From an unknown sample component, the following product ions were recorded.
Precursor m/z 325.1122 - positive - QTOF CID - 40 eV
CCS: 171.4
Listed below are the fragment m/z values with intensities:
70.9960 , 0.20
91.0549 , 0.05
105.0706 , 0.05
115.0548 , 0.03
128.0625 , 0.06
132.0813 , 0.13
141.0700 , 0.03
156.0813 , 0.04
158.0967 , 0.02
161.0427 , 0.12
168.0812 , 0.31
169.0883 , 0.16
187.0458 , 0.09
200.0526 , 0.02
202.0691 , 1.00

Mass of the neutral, [M+H]+ basis: 325.1122 - 1.0073 = 324.1049 Da
Mass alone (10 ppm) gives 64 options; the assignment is C17H16N4OS, error +1.4 ppm, RDBE 12.
Sub-formulas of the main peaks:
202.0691 C12H12NS+, loss of C5H5N3O
187.0458 C11H9NS+, loss of C6H8N3O
105.0706 C8H9+, loss of C9H8N4OS
91.0549 C7H7+, loss of C10H10N4OS; benzyl/tropylium
Fragment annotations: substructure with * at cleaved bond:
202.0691 *Cc1csc(CCc2ccccc2)n1
187.0458 *c1csc(CCc2ccccc2)n1
105.0706 *CCc1ccccc1
91.0549 *Cc1ccccc1
It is N-{[2-(2-phenylethyl)-1,3-thiazol-4-yl]methyl}pyrazine-2-carboxamide, C17H16N4OS; SMILES string O=C(NCc1csc(CCc2ccccc2)n1)c1cnccn1.
